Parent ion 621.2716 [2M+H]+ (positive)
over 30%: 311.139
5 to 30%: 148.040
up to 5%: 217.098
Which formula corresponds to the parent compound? C18H18N2O3. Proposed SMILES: NC(=O)c1cccc(C(=O)N2CCC(Oc3ccccc3)C2)c1. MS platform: Bruker timsTOF Pro 2. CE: 40 eV. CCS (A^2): 247.3.
